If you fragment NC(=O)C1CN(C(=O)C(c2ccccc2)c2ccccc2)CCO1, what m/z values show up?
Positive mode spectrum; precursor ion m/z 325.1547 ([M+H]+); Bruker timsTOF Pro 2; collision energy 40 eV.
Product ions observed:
86.0597|14 131.0820|6 152.0625|11 165.0703|12 166.0773|6 167.0861|100
Collision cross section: 173.2
